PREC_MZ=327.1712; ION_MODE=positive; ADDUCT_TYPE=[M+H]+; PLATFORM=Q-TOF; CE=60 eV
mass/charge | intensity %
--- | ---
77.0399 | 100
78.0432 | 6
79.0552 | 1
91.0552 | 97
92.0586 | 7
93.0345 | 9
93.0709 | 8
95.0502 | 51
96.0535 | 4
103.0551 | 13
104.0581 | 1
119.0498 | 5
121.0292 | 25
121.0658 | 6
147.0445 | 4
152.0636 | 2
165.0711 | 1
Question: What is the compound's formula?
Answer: C19H22N2O3
Question: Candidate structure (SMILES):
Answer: NC1CCN(C(=O)c2ccccc2OCCOc2ccccc2)C1
